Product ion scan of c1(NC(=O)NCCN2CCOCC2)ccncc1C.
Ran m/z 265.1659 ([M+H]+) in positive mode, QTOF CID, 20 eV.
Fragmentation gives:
# tall (>30%)
131.1183 [C6H15N2O+] 135.0557 [C7H7N2O+] 178.0980 [C9H12N3O+] 265.1665 [C13H21N4O2+]
# medium (5-30%)
114.0917 [C6H12NO+] 157.0976 [C7H13N2O2+]
# short (<5%)
109.0765 [C6H9N2+]
